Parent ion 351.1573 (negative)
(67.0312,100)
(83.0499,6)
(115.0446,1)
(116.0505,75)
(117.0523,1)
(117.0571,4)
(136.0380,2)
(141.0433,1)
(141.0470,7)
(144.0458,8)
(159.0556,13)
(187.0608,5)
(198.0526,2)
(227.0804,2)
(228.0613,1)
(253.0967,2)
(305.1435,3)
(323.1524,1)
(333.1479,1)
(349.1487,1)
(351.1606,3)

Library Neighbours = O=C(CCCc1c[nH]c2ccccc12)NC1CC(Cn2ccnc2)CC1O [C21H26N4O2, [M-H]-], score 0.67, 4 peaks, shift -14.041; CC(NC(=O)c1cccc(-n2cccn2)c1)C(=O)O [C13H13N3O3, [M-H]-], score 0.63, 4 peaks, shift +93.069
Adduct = [M-H]-
Formula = C18H20N6O2
Rdbe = 12
Smiles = O=C(NC1CC(Cn2ccnc2)CC1O)c1ccc(-n2ccnn2)cc1
Instrument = Bruker timsTOF Pro 2
Collision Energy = 40 eV
Ccs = 192.7
